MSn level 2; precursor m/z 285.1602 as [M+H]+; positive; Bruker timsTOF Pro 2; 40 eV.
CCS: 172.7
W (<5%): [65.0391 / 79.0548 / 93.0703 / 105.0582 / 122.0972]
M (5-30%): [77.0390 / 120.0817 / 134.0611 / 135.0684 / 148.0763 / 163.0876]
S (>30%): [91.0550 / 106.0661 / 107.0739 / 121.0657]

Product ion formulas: 121.0657 C8H9O+, 107.0739 C7H9N+, 106.0661 C7H8N+
Interpret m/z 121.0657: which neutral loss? C9H12N2O
Formula: C17H20N2O2
SMILES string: c1cc(C(=O)NCc2cccc(OC)c2)cc(N(C)C)c1
